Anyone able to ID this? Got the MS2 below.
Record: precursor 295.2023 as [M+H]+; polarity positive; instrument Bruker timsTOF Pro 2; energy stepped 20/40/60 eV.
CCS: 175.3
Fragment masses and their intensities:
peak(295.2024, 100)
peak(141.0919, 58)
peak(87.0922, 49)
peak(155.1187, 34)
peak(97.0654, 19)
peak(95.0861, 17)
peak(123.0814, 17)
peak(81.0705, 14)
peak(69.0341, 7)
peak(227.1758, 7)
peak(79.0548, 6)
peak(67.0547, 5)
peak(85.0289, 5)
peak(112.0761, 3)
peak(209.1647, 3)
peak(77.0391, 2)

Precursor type [M+H]+; M(neutral) = 295.2023 - 1.0073 = 294.1950 Da.
Note: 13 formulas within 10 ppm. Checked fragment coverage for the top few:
C9H26N8OS 0.0 ppm, 87%
C16H26N2O3 +2.3 ppm, 100%
C10H27N6O2P +5.8 ppm, 90%
C9H23FN8O2 +7.6 ppm, 90%
Fragments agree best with C16H26N2O3, which has 5 rings plus double bonds and a +2.3 ppm error.
Top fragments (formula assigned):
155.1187 C8H15N2O+, loss of C8H12O2
141.0919 C8H13O2+, loss of C8H14N2O
123.0814 C8H11O+, loss of C8H16N2O2
97.0654 C6H9O+, loss of C10H18N2O2
95.0861 C7H11+, loss of C9H16N2O3
87.0922 C4H11N2+, loss of C12H16O3
81.0705 C6H9+, loss of C10H18N2O3
These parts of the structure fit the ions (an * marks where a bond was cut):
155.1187 *N1CCN(C(=O)C2CC2)CC1
141.0919 *C(=O)CCC1CCCCO1
97.0654 *CC1CCCCO1
87.0922 *N1CCN(*)CC1
Annotation: O=C(CCC1CCCCO1)N1CCN(C(=O)C2CC2)CC1, C16H26N2O3
